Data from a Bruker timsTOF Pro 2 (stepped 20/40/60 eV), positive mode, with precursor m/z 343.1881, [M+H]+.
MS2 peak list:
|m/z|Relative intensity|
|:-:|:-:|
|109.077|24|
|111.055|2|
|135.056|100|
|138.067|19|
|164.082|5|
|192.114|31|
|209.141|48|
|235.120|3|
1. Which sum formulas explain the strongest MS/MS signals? 209.141 C10H17N4O+, 192.114 C10H14N3O+, 164.082 C8H10N3O+, 138.067 C6H8N3O+, 135.056 C7H7N2O+, 109.077 C6H9N2+
2. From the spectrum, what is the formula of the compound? C17H22N6O2
3. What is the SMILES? Cc1cc(NC(=O)NC2CCN(c3nccn(C)c3=O)CC2)ccn1
4. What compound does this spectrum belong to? 1-[1-(4-methyl-3-oxo-3,4-dihydropyrazin-2-yl)piperidin-4-yl]-3-(2-methylpyridin-4-yl)urea
